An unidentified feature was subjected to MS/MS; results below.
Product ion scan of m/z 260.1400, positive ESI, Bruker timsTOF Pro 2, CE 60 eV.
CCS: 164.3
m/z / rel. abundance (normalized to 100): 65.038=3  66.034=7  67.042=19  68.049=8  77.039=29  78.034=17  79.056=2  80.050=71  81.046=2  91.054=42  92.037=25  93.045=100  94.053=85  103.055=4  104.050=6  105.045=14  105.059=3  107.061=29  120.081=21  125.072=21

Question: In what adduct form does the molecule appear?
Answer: [M+H]+
Question: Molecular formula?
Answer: C14H17N3O2
Question: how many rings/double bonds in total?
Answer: 8
Question: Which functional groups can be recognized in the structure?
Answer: amide; alcohol; benzene ring; pyrazole
Question: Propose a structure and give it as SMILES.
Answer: Cc1cccc(NC(=O)Cn2cc(CCO)cn2)c1
